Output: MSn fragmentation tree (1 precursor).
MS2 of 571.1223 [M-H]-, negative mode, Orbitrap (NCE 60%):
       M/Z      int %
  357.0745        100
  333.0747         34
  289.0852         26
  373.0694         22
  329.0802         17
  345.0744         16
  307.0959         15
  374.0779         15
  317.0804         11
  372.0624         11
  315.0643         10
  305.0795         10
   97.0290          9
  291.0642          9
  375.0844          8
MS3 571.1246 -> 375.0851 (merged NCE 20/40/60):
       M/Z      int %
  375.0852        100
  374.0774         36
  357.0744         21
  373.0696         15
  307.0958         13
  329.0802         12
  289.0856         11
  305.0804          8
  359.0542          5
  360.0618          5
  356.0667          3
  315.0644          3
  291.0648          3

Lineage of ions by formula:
C31H23O11- -(C9H8O5)-> C22H15O6-
1. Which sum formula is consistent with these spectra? C31H24O11
2. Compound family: 1-benzopyrans
3. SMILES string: COC(=O)C12Oc3cc4c(c(O)c3C(O)=C1C(=O)CCC2O)C1C=CC2(C4)C(=O)c3cc(C)cc(O)c3C(O)=C2C1=O
4. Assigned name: Xanthoquinodin A1
